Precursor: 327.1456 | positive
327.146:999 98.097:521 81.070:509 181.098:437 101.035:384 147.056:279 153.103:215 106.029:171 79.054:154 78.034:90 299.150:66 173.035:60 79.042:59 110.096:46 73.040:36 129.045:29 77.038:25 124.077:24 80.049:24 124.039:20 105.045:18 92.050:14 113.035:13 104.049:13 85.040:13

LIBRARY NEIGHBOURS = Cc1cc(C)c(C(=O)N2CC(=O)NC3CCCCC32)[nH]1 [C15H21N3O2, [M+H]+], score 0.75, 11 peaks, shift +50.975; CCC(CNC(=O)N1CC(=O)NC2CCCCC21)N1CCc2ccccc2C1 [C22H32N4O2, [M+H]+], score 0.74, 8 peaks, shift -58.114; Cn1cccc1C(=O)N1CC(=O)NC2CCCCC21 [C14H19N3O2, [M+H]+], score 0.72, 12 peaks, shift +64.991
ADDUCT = [M+H]+
FORMULA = C17H18N4O3
FRAGMENTS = 181.098 C9H13N2O2+; 153.103 C8H13N2O+; 147.056 C8H7N2O+; 106.029 C6H4NO+; 101.035 C3H5N2O2+; 98.097 C6H12N+; 81.070 C6H9+; 79.054 C6H7+
SMILES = N1(C(=O)c2cc(-c3cccnc3)on2)CC(=O)NC2CCCCC21
INSTRUMENT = Bruker timsTOF Pro 2
COLLISION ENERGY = stepped 20/40/60 eV
CCS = 192.5
